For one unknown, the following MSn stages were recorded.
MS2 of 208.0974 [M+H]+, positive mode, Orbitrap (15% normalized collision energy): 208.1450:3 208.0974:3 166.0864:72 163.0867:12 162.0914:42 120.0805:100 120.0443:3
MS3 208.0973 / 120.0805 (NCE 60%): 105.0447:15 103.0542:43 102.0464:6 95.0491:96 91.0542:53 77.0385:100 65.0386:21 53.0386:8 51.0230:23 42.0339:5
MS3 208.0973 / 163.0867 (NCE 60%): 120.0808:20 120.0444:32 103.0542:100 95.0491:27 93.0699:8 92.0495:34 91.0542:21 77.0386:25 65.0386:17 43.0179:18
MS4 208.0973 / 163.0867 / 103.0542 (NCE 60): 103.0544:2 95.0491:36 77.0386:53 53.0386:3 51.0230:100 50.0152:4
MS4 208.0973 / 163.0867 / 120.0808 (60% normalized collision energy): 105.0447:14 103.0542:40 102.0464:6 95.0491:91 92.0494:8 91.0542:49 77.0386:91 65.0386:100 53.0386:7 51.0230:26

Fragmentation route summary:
C11H14NO3+, minus C3H4O3 gives C8H10N+
{"formula": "C11H13NO3", "np_class": "Amino acids and Peptides; Small peptides", "name": "N-Acetyl-L-phenylalanine", "smiles": "O=C(O)C(Cc1ccccc1)NC(C)=O", "reported_from": "Caenorhabditis elegans"}
